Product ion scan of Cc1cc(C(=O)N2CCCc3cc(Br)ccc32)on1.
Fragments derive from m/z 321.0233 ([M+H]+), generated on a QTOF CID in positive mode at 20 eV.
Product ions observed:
82.030 77 C4H4NO+
132.081 64 C9H10N+
172.100 28 C11H12N2+
173.084 45
201.079 27
211.000 25 C9H10BrN+
242.105 686 C14H14N2O2+
321.024 999 C14H14BrN2O2+
Ion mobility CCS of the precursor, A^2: 164.1
